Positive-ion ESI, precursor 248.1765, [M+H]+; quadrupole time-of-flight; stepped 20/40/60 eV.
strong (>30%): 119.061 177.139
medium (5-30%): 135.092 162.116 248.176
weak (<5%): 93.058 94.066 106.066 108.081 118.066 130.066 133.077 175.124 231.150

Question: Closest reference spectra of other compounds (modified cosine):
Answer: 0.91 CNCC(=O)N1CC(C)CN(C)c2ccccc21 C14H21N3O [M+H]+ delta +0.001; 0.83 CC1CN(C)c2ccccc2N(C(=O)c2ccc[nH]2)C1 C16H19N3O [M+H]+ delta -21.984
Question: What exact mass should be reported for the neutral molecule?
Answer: 247.1685
Question: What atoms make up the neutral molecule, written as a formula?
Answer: C14H21N3O
Question: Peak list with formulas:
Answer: 177.139 C11H17N2+; 162.116 C10H14N2+; 119.061 C7H7N2+
Question: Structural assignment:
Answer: CC1CN(C)c2ccccc2N(C(=O)C(C)N)C1
